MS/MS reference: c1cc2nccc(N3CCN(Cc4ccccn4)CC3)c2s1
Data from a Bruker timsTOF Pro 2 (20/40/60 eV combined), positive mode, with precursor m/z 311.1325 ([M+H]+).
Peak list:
# S [above 30% of base peak]
311.1328 [C17H19N4S+] 177.0490 [C9H9N2S+] 163.0332 [C8H7N2S+]
# M [5-30%]
150.0347 149.0301 136.0222 [C7H6NS+] 135.0924 [C8H11N2+] 135.0146 [C7H5NS+] 92.0501 [C6H6N+]
# W [below 5%]
151.0329 [C7H7N2S+] 134.0068 [C7H4NS+] 118.0659 [C8H8N+]
CCS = 174.2
